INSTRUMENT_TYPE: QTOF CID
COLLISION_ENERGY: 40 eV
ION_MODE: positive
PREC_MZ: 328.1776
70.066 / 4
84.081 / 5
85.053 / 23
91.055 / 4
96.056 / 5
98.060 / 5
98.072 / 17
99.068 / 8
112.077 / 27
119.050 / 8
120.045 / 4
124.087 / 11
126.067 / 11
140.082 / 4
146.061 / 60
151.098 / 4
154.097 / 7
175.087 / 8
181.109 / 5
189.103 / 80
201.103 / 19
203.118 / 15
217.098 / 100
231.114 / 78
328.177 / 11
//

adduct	[M+H]+
formula	C17H21N5O2
smiles	C(#N)c1ccccc1OCCN1CCOC(c2nncn2CC)C1
name	2-{2-[2-(4-ethyl-4H-1,2,4-triazol-3-yl)morpholin-4-yl]ethoxy}benzonitrile
